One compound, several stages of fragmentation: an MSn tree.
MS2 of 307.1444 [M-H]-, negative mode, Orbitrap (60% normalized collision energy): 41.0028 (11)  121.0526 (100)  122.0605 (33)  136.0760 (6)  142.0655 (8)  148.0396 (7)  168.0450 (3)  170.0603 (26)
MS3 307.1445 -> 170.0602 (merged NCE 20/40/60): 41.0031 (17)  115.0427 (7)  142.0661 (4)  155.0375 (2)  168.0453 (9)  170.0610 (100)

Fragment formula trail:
C19H19N2O2- -(C8H11NO)-> C11H8NO-
1. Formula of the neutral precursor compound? C19H20N2O2
2. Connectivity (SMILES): c1ccc2[nH]ccc2c1CCC(=O)Nc1cc(C)ccc1OC
3. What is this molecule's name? 3-(1H-INDOL-4-YL)-N-(2-METHOXY-5-METHYLPHENYL)PROPANAMIDE
